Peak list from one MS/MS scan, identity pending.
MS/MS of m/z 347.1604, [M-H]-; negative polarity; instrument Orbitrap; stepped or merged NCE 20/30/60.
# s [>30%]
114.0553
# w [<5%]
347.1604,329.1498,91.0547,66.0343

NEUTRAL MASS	348.1685
PRECURSOR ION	C18H23N2O5-
NEUTRAL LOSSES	H2O (water) to 329.1498
FORMULA	C18H24N2O5
RDBE	8
GROUPS	carboxylic acid, amide, secondary amine, benzene ring, pyrrolidine
SMILES	CC(NC(CCc1ccccc1)C(=O)O)C(=O)N1CCCC1C(=O)O
NAME	Enalaprilat
